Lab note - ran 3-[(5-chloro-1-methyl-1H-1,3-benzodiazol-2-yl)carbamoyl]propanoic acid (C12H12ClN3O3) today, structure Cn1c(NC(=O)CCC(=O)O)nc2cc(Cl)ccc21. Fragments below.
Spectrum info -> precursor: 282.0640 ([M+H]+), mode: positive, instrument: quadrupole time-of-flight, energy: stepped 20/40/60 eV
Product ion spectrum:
m_z = { 101.0241, 105.0447, 132.0561, 146.0722, 147.0796, 167.0252, 182.0488, 194.0482, 208.0280, 236.0595, 264.0538, 282.0641 };
height = { 3, 2, 4, 10, 14, 31, 100, 6, 13, 11, 69, 38 };
ann = ["C4H5O3+", "", "C7H6N3+", "C8H8N3+", "", "", "C8H9ClN3+", "C9H9ClN3+", "C9H7ClN3O+", "C11H11ClN3O+", "C12H11ClN3O2+", "C12H13ClN3O3+"]
CCS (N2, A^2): 160.0
